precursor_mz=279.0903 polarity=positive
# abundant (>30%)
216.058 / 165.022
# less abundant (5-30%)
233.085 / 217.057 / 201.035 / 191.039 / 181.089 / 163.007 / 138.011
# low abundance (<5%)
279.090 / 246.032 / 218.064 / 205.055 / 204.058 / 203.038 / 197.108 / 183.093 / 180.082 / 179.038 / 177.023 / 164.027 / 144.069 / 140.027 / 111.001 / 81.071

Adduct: [M+H]+
Formula: C14H15ClN2O2
Smiles: CC1(C(=O)O)CCN(c2ccc(Cl)cc2C#N)CC1
Instrument: Bruker timsTOF Pro 2
Collision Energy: 40 eV
